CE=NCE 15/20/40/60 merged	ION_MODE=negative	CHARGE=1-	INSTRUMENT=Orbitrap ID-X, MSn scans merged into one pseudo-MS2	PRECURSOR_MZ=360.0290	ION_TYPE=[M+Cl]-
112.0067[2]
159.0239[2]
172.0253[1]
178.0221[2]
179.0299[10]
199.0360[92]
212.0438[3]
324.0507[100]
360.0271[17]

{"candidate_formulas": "C14H12FNO7 (-0.6 ppm), C10H8F5N5O2 (-0.7 ppm), C15H11ClF3N3 (+0.7 ppm), C9H9FN9O2P (-1.5 ppm), C7H18ClF2N5OS2 (-4.1 ppm); 39 CHNOPSFCl formulas within 5 ppm", "formula": "C15H11ClF3N3", "fragments": "324.0507 C15H10ClF3N3-, 212.0438 C9H5F3N3-", "rdbe": "10", "smiles": "Nc1nc2cc(C(F)(F)F)ccc2n1Cc1ccc(Cl)cc1"}
